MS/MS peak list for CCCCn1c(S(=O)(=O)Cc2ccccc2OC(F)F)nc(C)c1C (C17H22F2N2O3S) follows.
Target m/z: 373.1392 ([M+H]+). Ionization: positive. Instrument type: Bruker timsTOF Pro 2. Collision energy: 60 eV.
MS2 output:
1) picco 83.029 int. 15
2) picco 107.050 int. 5 = C7H7O+
3) picco 109.045 int. 100 = C7H6F+
4) picco 127.067 int. 4
5) picco 143.028 int. 4 = C5H7N2OS+
6) picco 170.084 int. 5
7) picco 184.100 int. 6
8) picco 185.108 int. 9
